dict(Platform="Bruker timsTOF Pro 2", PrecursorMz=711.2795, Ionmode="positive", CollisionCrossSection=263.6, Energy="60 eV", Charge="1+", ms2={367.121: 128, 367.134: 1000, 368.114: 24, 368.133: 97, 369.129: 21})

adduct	[2M+Na]+
neutral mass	344.1449
formula	C18H18F2N4O
fragments	367.134 C18H18F2N4NaO+
smiles	O=C(c1ccc(N2CCCC2)nn1)N1CCCc2cc(F)c(F)cc21
name	6,7-difluoro-1-[6-(pyrrolidin-1-yl)pyridazine-3-carbonyl]-1,2,3,4-tetrahydroquinoline
